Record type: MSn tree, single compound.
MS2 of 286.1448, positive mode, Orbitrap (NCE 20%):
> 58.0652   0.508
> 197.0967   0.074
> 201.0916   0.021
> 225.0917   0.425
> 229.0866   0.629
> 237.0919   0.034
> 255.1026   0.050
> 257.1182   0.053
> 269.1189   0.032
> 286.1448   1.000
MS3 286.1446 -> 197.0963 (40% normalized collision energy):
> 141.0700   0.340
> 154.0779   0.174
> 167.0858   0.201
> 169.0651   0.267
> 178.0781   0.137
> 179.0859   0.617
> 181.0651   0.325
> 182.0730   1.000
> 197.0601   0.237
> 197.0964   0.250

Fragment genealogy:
C17H20NO3+ -(C3H7NO2)-> C14H13O+
Ion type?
[M+H]+
Formula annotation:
C17H19NO3
What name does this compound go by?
Galanthaminone
Molecular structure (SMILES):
COc1ccc2c3c1OC1CC(=O)C=CC31CCN(C)C2
Organisms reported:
Ungernia victoris, Leucojum aestivum, among others
